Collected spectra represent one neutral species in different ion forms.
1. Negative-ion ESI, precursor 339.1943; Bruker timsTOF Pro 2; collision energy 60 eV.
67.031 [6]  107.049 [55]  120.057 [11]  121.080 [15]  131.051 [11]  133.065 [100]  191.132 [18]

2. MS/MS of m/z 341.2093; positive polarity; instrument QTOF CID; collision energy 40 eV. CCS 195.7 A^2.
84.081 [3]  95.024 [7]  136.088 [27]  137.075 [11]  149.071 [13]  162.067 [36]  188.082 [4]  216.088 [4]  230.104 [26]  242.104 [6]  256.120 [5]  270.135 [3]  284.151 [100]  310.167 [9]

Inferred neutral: 340.2016 from 339.1943 as [M-H]-; 340.2020 from 341.2093 as [M+H]+
Give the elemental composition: C18H24N6O. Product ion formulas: from the [M+H]+ precursor, 284.151 C15H18N5O+; 230.104 C11H12N5O+; 162.067 C8H8N3O+; 149.071 C8H9N2O+; 136.088 C7H10N3+. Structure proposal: CN1CCN(c2ccc(NC(=O)c3cnn(CC4CC4)c3)cn2)CC1.
